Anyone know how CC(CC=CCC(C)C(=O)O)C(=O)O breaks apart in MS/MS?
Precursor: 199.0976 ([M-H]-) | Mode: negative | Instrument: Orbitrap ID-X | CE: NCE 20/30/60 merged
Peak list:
major, >30%: 155.108
moderate, 5-30%: 137.097 199.097
minor, <5%: 73.029
